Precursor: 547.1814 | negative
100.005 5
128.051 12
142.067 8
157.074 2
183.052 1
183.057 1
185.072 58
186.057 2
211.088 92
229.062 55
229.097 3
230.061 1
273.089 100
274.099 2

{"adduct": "[2M-H]-", "formula": "C14H14N2O4", "smiles": "CC(O)C(NC(=O)c1cccc2cccnc12)C(=O)O", "instrument": "Bruker timsTOF Pro 2", "collision_energy": "40 eV", "ccs": "215.3"}
